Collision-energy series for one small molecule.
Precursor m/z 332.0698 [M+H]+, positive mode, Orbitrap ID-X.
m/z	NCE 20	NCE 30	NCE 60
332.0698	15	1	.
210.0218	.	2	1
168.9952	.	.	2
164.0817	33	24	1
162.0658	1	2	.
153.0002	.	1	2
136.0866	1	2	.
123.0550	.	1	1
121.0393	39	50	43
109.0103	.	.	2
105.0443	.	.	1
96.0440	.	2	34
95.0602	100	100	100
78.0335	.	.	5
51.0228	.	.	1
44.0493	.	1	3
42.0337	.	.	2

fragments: 164.0817 C8H10N3O+, 121.0393 C6H5N2O+, 95.0602 C5H7N2+
formula: C15H13N3O4S
class: Benzothiazines
smiles: CN1C(C(=O)Nc2ccccn2)=C(O)c2ccccc2S1(=O)=O
name: piroxicam
